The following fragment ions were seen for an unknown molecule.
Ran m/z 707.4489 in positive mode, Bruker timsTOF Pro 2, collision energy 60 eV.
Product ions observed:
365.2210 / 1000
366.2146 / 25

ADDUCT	[2M+Na]+
NEUTRAL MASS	342.2307
FRAGMENTS	365.2210 C21H30N2NaO2+
FORMULA	C21H30N2O2
GROUPS	lactam, tertiary amine, benzene ring, piperidine
SMILES	Cc1ccc(N2CCCC(N3CCC4(CCOCC4)CC3)C2=O)cc1
